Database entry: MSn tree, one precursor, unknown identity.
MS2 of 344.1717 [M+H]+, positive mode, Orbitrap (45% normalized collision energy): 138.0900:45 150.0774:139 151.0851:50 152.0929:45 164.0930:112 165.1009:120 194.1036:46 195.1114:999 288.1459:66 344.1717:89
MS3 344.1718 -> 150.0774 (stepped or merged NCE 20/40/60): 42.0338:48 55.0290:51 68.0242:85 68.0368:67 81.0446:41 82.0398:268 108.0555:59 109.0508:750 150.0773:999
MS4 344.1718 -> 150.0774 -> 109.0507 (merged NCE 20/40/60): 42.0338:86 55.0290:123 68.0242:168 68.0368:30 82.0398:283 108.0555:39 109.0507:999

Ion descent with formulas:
C17H22N5O3+ -(C11H14O3)-> C6H8N5+ -(C2H3N)-> C4H5N4+
Formula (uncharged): C17H21N5O3
Resolved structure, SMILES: CCC(=O)c1ccc(OCc2nc(N)nc(N3CCOCC3)n2)cc1
